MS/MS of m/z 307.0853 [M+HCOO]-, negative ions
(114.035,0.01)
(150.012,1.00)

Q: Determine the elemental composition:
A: C14H15ClN2O
Q: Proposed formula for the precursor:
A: C15H16ClN2O3-
Q: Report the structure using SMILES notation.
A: Clc1ccc2c(ccn2CCNC(=O)C2CC2)c1
Q: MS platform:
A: Bruker timsTOF Pro 2
Q: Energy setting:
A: 40 eV
Q: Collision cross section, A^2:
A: 184.6
